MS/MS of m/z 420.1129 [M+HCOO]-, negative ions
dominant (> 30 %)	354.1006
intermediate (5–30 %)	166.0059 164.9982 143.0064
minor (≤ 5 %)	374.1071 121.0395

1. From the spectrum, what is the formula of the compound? C19H19ClFN3O2
2. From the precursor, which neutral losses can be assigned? CH2O2 (formic acid from the adduct) to 374.1071
3. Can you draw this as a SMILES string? O=C(Cc1c(F)cccc1Cl)NC1CCN(C(=O)c2ccncc2)CC1
4. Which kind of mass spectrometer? Bruker timsTOF Pro 2
5. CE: 20/40/60 eV combined
6. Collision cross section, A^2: 201.0
